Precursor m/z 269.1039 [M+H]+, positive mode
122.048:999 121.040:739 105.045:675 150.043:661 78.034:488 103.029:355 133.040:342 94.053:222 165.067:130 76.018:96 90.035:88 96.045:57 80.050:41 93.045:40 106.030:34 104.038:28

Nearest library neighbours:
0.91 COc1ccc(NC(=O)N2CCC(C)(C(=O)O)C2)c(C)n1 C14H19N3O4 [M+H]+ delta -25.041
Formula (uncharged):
C14H12N4O2
Fragment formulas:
150.043 C7H6N2O2+; 133.040 C7H5N2O+; 122.048 C6H6N2O+; 121.040 C6H5N2O+; 105.045 C6H5N2+; 103.029 C6H3N2+; 94.053 C5H6N2+; 78.034 C5H4N+
Index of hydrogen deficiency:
11
Connectivity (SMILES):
COc1ccc(NC(=O)c2ccc(C#N)cn2)c(C)n1
MS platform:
Bruker timsTOF Pro 2
CE:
60 eV
Collision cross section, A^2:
164.7
